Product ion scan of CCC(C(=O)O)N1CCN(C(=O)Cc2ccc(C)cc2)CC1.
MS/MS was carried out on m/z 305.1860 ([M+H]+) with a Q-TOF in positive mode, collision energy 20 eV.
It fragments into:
105.0708 8 "C8H9+" / 127.1239 20 "C7H15N2+" / 173.1298 100 "C8H17N2O2+" / 202.1240 4 "C13H16NO+" / 259.1813 19 "C16H23N2O+" / 262.1451 8 "C15H20NO3+" / 305.1865 80 "C17H25N2O3+"
Ion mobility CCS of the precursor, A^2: 171.1
